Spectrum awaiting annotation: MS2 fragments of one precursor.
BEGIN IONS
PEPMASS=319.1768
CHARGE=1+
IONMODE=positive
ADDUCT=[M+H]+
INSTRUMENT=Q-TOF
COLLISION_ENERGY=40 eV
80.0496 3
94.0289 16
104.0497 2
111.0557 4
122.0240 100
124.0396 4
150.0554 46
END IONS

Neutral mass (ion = [M+H]+): 319.1768 - 1.0073 = 318.1695 Da.
24 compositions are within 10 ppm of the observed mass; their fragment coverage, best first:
C16H22N4O3 +1.0 ppm, 100%
C9H22N10OS -1.1 ppm, 100%
C10H23N8O2P +4.3 ppm, 100%
C12H18N10O +9.5 ppm, 100%
Fragment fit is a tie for C16H22N4O3 and C12H18N10O. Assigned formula C16H22N4O3 (+1.0 ppm, RDBE 8).
Annotated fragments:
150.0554 C8H8NO2+, loss of C8H15N3O
124.0396 C6H6NO2+, loss of C10H17N3O
122.0240 C6H4NO2+, loss of C10H19N3O
111.0557 C5H7N2O+, loss of C11H16N2O2
94.0289 C5H4NO+, loss of C11H19N3O2
Explained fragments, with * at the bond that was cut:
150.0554 *C(=O)c1cccnc1OCC
124.0396 *Oc1ncccc1C(*)=O
122.0240 *Oc1ncccc1C(*)=O
111.0557 *c1nc(C(C)C)no1
Formula C16H22N4O3 - structure CCOc1ncccc1C(=O)NCCCc1nc(C(C)C)no1.
